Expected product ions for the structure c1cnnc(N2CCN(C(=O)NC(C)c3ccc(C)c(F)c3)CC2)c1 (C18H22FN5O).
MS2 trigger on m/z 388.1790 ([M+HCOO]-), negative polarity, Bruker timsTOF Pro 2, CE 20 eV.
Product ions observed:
major (>30%):
163.098 [C8H11N4-], 342.173 [C18H21FN5O-]
minor (<5%):
296.090
Collision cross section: 210.6
